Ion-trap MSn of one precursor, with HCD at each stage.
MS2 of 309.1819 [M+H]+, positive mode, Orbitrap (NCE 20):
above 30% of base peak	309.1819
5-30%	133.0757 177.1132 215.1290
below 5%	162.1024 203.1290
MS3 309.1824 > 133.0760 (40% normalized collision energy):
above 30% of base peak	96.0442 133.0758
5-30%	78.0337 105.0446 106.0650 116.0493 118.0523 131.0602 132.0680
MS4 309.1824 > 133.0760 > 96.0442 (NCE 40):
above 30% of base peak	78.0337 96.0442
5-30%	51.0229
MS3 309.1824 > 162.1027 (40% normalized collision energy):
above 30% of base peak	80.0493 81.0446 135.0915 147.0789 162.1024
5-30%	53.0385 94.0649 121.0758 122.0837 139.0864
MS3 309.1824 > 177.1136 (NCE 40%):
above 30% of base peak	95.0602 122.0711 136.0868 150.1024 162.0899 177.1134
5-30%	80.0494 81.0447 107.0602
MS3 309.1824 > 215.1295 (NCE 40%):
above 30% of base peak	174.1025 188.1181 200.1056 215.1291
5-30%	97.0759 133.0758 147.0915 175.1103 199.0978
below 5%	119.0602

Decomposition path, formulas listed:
C17H21N6+ -(C9H12N4)-> C8H9N2+
C17H21N6+ -(C8H9N3)-> C9H12N3+
C17H21N6+ -(C8H8N2)-> C9H13N4+
C17H21N6+ -(C5H6N2)-> C12H15N4+
From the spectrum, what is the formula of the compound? C17H20N6. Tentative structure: Cc1cc(N(C)C2CN(c3ccccn3)C2)n2nc(C)cc2n1.
